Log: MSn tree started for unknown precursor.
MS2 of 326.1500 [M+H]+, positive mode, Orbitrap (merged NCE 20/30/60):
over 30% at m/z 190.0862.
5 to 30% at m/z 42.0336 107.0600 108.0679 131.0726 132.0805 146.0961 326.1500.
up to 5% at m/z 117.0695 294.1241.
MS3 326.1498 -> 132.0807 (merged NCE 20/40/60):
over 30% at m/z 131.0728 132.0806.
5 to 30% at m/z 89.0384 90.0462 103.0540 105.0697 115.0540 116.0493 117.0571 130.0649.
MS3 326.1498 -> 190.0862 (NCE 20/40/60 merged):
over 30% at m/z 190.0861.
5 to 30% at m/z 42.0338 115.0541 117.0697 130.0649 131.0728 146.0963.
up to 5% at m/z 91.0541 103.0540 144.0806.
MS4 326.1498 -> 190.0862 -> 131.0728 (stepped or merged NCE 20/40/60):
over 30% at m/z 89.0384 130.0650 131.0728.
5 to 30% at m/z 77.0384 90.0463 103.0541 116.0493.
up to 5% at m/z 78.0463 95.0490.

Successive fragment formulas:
C18H20N3O3+ -(C9H10N2O3)-> C9H10N+
C18H20N3O3+ -(C7H8N2O)-> C11H12NO2+ -(C2H3O2)-> C9H9N+
1. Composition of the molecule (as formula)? C18H19N3O3
2. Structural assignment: COC(=O)N1CCc2ccccc2C1C(=O)NCc1ccncc1
